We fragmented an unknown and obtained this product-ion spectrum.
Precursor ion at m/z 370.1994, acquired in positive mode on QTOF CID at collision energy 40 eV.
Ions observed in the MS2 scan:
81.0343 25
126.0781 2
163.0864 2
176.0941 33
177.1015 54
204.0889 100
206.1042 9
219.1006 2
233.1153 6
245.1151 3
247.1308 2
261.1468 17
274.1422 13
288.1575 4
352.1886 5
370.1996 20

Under [M+H]+, neutral M equals 370.1994 - 1.0073 = 369.1921 Da.
48 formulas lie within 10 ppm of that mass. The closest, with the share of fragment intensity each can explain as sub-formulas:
C15H24FN7O3 -0.9 ppm, 99%
C18H23N7O2 +2.2 ppm, 100%
C16H28N5O3P -2.3 ppm, 100%
C18H31N3OS2 +3.4 ppm, 100%
Tie-break: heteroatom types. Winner C18H23N7O2 (+2.2 ppm, RDBE 11); runner-up C16H28N5O3P needs more element kinds.
Reading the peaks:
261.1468 C12H17N6O+, loss of C6H7NO
204.0889 C9H10N5O+, loss of C9H14N2O
177.1015 C10H13N2O+, loss of C8H11N5O
176.0941 C8H10N5+, loss of C10H14N2O2
81.0343 C5H5O+, loss of C13H19N7O
Fragment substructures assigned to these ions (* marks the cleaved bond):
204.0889 *C(=O)Cc1c(C)nc2nc(N)nn2c1C
176.0941 *Cc1c(C)nc2nc(N)nn2c1C
81.0343 *Cc1ccco1
Match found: C18H23N7O2 / Cc1nc2nc(N)nn2c(C)c1CC(=O)N1CCN(Cc2ccco2)CC1
